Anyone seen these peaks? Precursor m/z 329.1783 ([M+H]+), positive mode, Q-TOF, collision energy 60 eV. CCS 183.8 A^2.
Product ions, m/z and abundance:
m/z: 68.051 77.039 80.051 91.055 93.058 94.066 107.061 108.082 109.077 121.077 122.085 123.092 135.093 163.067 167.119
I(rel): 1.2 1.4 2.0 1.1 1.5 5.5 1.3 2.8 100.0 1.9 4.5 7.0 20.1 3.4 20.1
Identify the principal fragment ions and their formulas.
167.119 C9H15N2O+; 163.067 C9H8FN2+
Looking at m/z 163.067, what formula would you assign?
C9H8FN2+
From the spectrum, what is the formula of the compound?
C18H21FN4O
Inferred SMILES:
Cc1c(CNc2ccnc3cc(F)ccc23)c(C)nn1CCOC
